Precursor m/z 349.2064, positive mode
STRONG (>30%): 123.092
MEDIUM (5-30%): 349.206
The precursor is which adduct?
[M+H]+
Formulas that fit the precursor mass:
C18H28N4OS (+2.1 ppm), C16H33N2O2PS (-2.6 ppm), C13H28F4N4S (+5.9 ppm), C12H28ClF3N6 (-7.1 ppm), C18H25FN4O2 (+8.5 ppm); 31 CHNOPSFCl formulas within 10 ppm
Molecular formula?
C18H28N4OS
Structural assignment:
CCc1nn(C)cc1CN1CCOC(c2nc(C(C)(C)C)cs2)C1
Instrument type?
Bruker timsTOF Pro 2
CE:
20 eV
Collision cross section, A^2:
182.2
